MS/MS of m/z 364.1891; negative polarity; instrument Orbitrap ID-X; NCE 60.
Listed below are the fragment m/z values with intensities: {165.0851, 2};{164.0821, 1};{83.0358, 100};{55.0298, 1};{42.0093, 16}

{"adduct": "[M-H]-", "formula": "C19H23N7O", "fragments": "83.0358 C2H3N4-", "smiles": "Cc1nnnn1C(Cc1ccccc1)C(=O)NCc1cccc(N(C)C)n1"}
